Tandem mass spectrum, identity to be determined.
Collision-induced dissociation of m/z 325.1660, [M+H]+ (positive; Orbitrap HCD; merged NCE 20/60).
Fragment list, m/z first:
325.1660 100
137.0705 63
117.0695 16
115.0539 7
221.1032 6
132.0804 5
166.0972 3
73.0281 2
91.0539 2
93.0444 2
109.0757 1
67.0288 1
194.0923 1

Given [M+H]+, one obtains M = 325.1660 - 1.0073 = 324.1587 Da.
Against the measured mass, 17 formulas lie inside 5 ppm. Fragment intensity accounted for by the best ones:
C9H22FN8O2P 0.0 ppm, 74%
C18H20N4O2 +0.3 ppm, 95%
C15H21FN4O3 -3.2 ppm, 95%
C13H20F4N4O +4.3 ppm, 66%
C16H25N2O3P -4.8 ppm, 91%
Tie-break: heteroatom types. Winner C18H20N4O2 (+0.3 ppm, RDBE 11); runner-up C15H21FN4O3 needs more element kinds.
Given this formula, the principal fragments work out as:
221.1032 C10H13N4O2+, loss of C8H8
132.0804 C9H10N+, loss of C9H11N3O2
117.0695 C9H9+, loss of C9H12N4O2
115.0539 C9H7+, loss of C9H14N4O2
Substructures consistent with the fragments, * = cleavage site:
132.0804 *N1CCc2ccccc2C1
117.0695 *CCc1ccccc1C*
115.0539 *CCc1ccccc1C*
Taken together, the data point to O=C(c1cc(N2CCOCC2)ncn1)N1CCc2ccccc2C1 (C18H20N4O2).
